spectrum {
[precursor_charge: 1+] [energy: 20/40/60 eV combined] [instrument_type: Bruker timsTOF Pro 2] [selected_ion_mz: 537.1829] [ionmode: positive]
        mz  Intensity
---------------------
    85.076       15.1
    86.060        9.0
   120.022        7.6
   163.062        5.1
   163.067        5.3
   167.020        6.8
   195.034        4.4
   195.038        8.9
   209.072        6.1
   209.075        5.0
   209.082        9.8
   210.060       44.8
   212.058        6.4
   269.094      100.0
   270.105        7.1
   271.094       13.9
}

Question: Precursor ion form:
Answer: [2M+H]+
Question: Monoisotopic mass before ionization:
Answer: 268.0882
Question: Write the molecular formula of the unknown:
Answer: C12H16N2O3S
Question: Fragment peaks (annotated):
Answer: 269.094 C12H17N2O3S+, 209.075 C10H13N2OS+, 86.060 C4H8NO+, 85.076 C4H9N2+
Question: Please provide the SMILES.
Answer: CC(=O)NCCNC(=O)c1ccc(S(C)=O)cc1
